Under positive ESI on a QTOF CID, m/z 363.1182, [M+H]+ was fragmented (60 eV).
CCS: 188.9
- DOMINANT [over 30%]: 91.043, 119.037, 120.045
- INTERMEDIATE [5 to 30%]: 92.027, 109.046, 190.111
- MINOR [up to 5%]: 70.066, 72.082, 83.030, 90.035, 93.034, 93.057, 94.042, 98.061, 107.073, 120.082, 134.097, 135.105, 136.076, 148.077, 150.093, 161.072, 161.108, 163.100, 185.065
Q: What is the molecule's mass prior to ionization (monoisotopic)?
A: 362.1100
Q: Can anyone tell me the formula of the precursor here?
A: C18H20FN2O3S+
Q: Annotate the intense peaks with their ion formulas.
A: 109.046 C7H6F+
Q: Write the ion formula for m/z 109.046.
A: C7H6F+
Q: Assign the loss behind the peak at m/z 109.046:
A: C11H14N2O3S
Q: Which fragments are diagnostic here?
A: 109.046 = fluorobenzyl; 70.066 = pyrrolinium (proline/pyrrolidine immonium)
Q: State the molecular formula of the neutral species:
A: C18H19FN2O3S
Q: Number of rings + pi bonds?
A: 10
Q: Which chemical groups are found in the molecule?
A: amide; aniline nitrogen; sulfonamide; benzene ring; pyrrolidine; aryl fluoride
Q: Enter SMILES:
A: c1cc(NS(=O)(=O)c2cc(F)ccc2C)ccc1C(=O)N1CCCC1
